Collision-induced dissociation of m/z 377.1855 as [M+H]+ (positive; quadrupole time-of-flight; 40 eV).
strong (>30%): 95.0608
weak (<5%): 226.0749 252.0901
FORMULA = C18H25ClN6O
FRAGMENTS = 95.0608 C5H7N2+
GROUPS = amide; tertiary amine; pyridine; pyrazole; aryl chloride
SMILES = CN(C)C(=O)c1cnc(N2CCCN(Cc3cnn(C)c3)CC2)c(Cl)c1
